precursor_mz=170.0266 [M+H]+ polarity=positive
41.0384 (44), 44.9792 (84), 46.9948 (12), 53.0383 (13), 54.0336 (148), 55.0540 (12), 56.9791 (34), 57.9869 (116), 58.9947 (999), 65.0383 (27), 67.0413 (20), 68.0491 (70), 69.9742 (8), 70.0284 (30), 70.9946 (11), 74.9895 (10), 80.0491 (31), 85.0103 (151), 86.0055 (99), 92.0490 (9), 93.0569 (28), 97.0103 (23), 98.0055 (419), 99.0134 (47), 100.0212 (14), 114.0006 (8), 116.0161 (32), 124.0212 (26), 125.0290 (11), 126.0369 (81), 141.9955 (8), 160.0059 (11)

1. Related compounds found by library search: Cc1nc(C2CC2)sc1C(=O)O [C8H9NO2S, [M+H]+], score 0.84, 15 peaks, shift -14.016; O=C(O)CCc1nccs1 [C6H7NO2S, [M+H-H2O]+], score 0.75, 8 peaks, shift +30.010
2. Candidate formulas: C7H7NO2S (-2.5 ppm), C4H5F2NO4 (+3.9 ppm), C5HF2N5 (-4.0 ppm)
3. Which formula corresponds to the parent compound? C7H7NO2S
4. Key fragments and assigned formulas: 126.0369 C6H8NS+; 98.0055 C4H4NS+; 86.0055 C3H4NS+
5. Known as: 2-cyclopropyl-1,3-thiazole-5-carboxylic acid
6. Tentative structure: O=C(O)c1cnc(C2CC2)s1
7. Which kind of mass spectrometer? Orbitrap ID-X
8. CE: NCE 60
